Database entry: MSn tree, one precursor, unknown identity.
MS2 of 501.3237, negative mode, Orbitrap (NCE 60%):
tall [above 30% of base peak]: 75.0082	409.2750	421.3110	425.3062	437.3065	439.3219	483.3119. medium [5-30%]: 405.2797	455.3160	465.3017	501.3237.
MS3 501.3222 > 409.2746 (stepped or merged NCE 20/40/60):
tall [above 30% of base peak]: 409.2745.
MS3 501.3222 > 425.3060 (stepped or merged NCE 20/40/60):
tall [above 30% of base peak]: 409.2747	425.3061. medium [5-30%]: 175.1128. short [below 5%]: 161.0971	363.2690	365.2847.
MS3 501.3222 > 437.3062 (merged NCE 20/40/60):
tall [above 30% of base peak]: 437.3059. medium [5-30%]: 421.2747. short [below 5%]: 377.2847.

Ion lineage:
C30H45O6- -(C3H8O3)-> C27H37O3-
C30H45O6- -(C2H4O3)-> C28H41O3-
C30H45O6- -(CH4O3)-> C29H41O3-
1. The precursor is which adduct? [M-H]-
2. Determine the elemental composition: C30H46O6
3. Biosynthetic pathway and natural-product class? Terpenoids; Triterpenoids; Oleanane triterpenoids
4. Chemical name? Medicagenic acid
5. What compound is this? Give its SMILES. CC1(C)CCC2(C(=O)O)CCC3(C)C(=CCC4C5(C)CC(O)C(O)C(C)(C(=O)O)C5CCC43C)C2C1
